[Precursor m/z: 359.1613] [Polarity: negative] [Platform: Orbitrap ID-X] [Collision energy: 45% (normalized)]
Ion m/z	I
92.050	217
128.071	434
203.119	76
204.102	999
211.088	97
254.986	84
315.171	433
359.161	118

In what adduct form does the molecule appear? [M-H]-
Elemental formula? C19H24N2O5
Main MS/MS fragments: 315.171 C18H23N2O3-, 204.102 C12H14NO2-, 128.071 C6H10NO2-
Q: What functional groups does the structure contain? carboxylic acid, amide, benzene ring, piperidine
Molecular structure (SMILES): O=C(O)C1CCN(C(=O)c2ccc(NC(=O)C3CCCOC3)cc2)CC1
